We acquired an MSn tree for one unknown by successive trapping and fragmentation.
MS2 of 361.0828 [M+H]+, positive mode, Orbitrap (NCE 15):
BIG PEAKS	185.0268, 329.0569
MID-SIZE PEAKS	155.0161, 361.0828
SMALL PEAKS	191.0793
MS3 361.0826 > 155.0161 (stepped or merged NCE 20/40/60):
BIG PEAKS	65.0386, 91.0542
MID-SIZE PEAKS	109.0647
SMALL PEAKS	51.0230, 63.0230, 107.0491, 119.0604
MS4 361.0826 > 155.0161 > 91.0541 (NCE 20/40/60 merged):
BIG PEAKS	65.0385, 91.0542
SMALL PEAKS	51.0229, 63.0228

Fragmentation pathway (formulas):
C15H16F3N2O3S+ -(C8H9F3N2O)-> C7H7O2S+ -(O2S)-> C7H7+
formula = C15H15F3N2O3S
smiles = COCc1ccccc1S(=O)(=O)NCc1cccc(C(F)(F)F)n1
